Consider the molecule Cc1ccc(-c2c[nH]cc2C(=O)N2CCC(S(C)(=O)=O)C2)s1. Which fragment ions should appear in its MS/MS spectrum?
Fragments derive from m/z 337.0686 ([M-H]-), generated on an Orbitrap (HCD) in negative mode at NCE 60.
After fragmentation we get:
41.998 10
63.962 80
66.034 9
78.985 100
161.030 13
162.038 24
183.056 4
188.018 3
189.025 2
190.033 4
217.043 4
225.103 3
257.075 23
